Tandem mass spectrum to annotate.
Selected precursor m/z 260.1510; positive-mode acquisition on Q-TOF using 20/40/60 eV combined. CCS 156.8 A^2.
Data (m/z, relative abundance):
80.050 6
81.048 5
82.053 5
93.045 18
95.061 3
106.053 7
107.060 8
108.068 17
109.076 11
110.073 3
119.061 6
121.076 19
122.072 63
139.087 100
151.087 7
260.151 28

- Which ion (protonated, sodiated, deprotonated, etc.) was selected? [M+H]+
- Proposed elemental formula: C13H17N5O
- What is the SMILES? Cc1ccnc(NCC2CCOC2c2ncc[nH]2)n1
